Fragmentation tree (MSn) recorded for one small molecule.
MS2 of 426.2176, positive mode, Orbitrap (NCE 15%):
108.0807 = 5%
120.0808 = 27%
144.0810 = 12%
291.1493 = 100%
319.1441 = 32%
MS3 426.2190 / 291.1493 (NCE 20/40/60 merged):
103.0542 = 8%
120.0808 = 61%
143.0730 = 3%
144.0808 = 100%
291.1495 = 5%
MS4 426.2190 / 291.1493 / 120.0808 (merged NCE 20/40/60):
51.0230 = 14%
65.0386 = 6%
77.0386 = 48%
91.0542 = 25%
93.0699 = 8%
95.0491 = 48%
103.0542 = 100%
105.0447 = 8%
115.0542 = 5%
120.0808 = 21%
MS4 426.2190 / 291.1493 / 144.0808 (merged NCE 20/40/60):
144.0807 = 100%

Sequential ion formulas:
C27H28N3O2+, minus C8H9NO gives C19H19N2O+, minus C11H9NO gives C8H10N+
C27H28N3O2+, minus C8H9NO gives C19H19N2O+, minus C9H9NO gives C10H10N+
{"adduct": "[M+H]+", "formula": "C27H27N3O2", "smiles": "Cc1[nH]c2ccccc2c1CC(=O)NC(Cc1ccccc1)C(=O)N(C)c1ccccc1", "name": "pf74"}
